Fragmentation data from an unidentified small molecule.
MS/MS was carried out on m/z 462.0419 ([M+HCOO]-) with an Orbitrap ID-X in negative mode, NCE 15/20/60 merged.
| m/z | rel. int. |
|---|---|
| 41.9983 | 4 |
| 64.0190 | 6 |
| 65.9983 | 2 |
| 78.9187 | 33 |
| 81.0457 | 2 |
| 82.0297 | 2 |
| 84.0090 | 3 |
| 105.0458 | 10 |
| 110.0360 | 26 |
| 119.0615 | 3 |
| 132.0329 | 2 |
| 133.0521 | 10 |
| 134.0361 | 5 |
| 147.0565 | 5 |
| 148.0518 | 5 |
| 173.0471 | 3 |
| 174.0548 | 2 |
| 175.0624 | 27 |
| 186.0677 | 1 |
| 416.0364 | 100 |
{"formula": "C17H16BrN5O3", "smiles": "c1c(Br)cccc1C(O)CNC(=O)c1cnn(-c2ccc(=O)[nH]n2)c1C"}
